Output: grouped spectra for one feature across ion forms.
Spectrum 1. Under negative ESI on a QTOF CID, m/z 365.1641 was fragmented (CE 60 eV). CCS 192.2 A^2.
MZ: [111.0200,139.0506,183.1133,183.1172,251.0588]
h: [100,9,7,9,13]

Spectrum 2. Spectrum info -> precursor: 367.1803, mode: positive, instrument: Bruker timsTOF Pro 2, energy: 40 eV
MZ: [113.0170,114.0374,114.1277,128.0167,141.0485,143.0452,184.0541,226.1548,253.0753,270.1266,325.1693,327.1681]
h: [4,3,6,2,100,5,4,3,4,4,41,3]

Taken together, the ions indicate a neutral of 366.1714 from 365.1641 as [M-H]-, 366.1730 from 367.1803 as [M+H]+.
Formula: C17H26N4O3S
Fragments: from the [M-H]- precursor, 183.1133 C9H15N2O2-, 139.0506 C6H7N2O2-
Smiles: CCCC1(CCC)NC(=O)N(Cc2csc(N(CC)C(C)=O)n2)C1=O
